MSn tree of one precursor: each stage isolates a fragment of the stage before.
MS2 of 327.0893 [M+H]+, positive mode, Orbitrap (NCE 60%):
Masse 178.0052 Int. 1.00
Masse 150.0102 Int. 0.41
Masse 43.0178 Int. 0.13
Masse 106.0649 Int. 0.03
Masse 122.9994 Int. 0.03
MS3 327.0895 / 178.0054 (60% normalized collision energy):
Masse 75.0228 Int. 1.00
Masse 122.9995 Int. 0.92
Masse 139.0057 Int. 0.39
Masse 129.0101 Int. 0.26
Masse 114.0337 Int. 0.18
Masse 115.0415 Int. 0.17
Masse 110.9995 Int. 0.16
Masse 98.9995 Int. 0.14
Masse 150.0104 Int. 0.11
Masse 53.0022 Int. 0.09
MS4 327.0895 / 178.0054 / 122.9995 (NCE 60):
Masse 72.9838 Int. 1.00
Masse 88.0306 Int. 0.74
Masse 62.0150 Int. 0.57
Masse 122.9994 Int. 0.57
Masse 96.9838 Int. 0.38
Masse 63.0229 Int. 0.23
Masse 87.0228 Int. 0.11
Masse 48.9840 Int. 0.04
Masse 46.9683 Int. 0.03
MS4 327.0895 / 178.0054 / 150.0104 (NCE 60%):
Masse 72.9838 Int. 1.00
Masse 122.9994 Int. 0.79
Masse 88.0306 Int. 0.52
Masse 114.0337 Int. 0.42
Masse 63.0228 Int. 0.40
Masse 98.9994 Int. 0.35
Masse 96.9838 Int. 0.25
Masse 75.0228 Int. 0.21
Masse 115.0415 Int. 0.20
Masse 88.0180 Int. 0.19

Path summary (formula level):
C18H16ClN2O2+, minus C9H11NO gives C9H5ClNO+, minus C2HNO gives C7H4Cl+
C18H16ClN2O2+, minus C9H11NO gives C9H5ClNO+, minus CO gives C8H5ClN+
Question: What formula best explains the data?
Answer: C18H15ClN2O2
Question: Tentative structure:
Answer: c1(N(C)C(=O)c2c(-c3ccccc3Cl)noc2C)ccccc1
